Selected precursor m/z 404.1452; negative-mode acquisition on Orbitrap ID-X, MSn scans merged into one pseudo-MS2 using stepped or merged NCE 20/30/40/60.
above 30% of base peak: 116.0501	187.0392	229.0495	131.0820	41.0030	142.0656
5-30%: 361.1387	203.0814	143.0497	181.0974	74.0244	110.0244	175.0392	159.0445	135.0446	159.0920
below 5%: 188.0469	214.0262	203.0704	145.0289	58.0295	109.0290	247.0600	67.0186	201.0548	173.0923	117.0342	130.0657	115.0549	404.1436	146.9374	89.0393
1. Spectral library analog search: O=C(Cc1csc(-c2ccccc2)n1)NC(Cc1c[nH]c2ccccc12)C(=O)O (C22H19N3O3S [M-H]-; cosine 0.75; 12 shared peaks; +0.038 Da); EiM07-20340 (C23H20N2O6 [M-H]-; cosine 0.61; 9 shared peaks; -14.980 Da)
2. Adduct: [M-H]-
3. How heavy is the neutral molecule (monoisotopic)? 405.1536
4. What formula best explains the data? C19H23N3O7
5. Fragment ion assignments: 361.1387 C18H21N2O6-; 229.0495 C13H9O4-; 187.0392 C11H7O3-; 131.0820 C5H11N2O2-; 41.0030 C2HO-
6. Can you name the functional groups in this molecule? carboxylic acid, amide, phenol, urea, benzene ring
7. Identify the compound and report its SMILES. Cc1c(CCC(=O)NC(CCCNC(N)=O)C(=O)O)c(=O)oc2cc(O)ccc12
8. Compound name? EiM07-28460
